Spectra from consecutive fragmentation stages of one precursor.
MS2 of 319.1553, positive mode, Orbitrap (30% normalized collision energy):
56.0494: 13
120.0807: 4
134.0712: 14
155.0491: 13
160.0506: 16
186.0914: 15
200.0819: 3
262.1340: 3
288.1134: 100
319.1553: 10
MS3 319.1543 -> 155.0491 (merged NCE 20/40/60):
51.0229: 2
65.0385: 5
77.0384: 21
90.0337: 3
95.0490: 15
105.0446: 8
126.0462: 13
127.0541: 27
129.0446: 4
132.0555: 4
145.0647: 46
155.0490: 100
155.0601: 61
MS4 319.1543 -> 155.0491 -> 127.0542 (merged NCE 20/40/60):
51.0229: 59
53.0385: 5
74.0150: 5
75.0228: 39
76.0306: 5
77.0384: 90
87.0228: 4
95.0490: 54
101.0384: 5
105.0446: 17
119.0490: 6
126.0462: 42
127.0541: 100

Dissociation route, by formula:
C19H19N4O+ -(C8H12N4)-> C11H7O+ -(CO)-> C10H7+
Adduct	[M+H]+
Formula	C19H18N4O
Smiles	CNC(=O)C1=C(C)Nc2nc3ccccc3n2C1c1ccccc1
